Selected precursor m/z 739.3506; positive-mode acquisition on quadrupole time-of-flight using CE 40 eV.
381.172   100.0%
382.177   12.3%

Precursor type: [2M+Na]+. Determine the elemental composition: C19H23FN4O2.
